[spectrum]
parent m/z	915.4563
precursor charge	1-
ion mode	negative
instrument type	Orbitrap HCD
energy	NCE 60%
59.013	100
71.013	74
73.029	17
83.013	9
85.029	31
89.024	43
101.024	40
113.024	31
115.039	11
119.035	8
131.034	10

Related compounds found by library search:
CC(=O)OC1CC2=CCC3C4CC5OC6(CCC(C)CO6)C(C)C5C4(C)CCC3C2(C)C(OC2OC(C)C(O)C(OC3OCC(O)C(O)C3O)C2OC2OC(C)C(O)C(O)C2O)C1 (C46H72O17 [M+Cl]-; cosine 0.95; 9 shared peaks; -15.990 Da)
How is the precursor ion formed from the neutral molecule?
[M+HCOO]-
Exact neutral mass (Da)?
870.4613
Molecular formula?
C44H70O17
Peak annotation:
89.024 C3H5O3-, 71.013 C3H3O2-, 59.013 C2H3O2-
Anyone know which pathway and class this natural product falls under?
Terpenoids; Steroids; Spirostane steroids
What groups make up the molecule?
alcohol; glycoside; steroid-type tetracycle
Can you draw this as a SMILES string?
C1(O)C(OC2OC(CO)C(O)C2O)C(CO)OC(OC2CCC3(C)C(=CCC4C3CCC3(C)C4CC4OC5(CCC(C)CO5)C(C)C43O)C2)C1OC1OC(C)C(O)C(O)C1O
What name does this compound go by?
PolyphyllinH
